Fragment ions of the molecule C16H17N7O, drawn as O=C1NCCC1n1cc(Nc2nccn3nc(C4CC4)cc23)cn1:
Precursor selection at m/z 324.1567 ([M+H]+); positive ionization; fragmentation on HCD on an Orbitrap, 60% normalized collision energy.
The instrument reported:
strong (>30%): 120.0557 146.0713 176.0820 183.0666 187.0979 212.0932 214.1087 224.0931 241.1196 250.1087
medium (5-30%): 56.0495 84.0444 159.0791 199.0979 226.1087 267.1355
